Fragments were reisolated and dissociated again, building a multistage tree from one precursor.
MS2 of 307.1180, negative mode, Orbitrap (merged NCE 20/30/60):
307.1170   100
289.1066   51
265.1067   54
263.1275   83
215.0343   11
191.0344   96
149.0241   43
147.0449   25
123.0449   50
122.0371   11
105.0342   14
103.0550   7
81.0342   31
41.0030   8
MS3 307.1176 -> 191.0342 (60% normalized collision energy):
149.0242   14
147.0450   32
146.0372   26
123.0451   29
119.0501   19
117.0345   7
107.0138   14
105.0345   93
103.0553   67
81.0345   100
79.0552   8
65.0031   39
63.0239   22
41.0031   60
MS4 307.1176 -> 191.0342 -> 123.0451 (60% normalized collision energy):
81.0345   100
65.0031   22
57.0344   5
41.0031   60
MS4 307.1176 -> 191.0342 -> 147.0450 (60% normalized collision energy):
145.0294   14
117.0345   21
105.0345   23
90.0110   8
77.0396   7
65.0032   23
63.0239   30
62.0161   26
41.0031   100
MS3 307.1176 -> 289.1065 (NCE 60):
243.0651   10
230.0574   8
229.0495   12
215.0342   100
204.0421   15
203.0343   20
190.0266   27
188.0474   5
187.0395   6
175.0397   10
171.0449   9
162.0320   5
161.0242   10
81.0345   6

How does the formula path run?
C16H19O6- -(H2O)-> C16H17O5-
What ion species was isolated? [M-H]-. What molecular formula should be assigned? C16H20O6. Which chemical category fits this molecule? Phenylpropanoids and polyketides / Macrolides and analogues. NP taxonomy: Polyketides > Macrolides > Zearalenones. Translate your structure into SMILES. CC1CCCC(O)CC(=O)c2c(O)cc(O)cc2CC(=O)O1. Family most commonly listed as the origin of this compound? Pleosporaceae.
